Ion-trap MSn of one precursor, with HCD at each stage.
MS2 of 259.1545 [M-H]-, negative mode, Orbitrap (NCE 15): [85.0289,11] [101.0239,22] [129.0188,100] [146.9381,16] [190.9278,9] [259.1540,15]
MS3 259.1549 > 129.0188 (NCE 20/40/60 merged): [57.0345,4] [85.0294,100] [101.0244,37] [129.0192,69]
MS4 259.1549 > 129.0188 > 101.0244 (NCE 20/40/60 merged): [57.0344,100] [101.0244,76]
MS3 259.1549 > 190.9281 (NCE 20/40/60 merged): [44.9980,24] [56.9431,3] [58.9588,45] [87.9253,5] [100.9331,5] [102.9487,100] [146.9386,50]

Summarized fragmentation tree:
C13H23O5- -(C8H18O)-> C5H5O4- -(CO)-> C4H5O3-
1. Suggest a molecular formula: C13H24O5
2. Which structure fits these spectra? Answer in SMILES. CCCCCCCCOC(=O)C(O)CCC(=O)O
